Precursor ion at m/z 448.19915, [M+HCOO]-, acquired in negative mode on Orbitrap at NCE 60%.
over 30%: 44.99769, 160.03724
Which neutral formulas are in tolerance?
C23H25N5O2 (+0.3 ppm), C15H26F5N5O2 (+0.7 ppm), C16H35Cl2N3O4 (+1.2 ppm), C15H29N7O4S (+1.9 ppm), C22H29NO6 (+3.6 ppm); 42 CHNOPSFCl formulas within 5 ppm
Which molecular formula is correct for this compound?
C23H25N5O2
Parent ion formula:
C24H26N5O4-
Which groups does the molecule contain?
amide, benzene ring, pyrrolidine
Structure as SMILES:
c1ccccc1-c1ccc(N2CC3CN(C(=O)Cc4c(C)noc4C)CC3C2)nn1
Structure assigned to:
2-(3,5-dimethyl-1,2-oxazol-4-yl)-1-[5-(6-phenylpyridazin-3-yl)-octahydropyrrolo[3,4-c]pyrrol-2-yl]ethan-1-one
